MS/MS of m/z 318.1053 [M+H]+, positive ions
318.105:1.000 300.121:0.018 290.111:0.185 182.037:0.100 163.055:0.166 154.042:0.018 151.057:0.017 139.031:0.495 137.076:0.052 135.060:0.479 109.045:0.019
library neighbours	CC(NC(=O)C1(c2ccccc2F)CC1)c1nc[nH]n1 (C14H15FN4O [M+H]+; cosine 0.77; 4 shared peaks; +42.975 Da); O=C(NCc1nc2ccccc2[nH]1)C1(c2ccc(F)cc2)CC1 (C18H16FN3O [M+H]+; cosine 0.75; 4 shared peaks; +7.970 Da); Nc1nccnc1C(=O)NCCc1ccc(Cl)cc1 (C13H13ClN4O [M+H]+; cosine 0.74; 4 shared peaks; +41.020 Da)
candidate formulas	C18H17ClFNO (-0.8 ppm), C10H21ClFN3O3S (+1.3 ppm), C16H13F2N3O2 (+1.4 ppm), C14H18F2NO3P (-3.8 ppm), C19H12FN3O (+5.0 ppm); 28 CHNOPSFCl formulas within 5 ppm
formula	C18H17ClFNO
neutral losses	CO (carbon monoxide) to 290.111
groups	amide, benzene ring, aryl fluoride, aryl chloride
smiles	O=C(NCCc1ccc(Cl)cc1)C1(c2ccc(F)cc2)CC1
instrument	Orbitrap ID-X
collision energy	NCE 20%
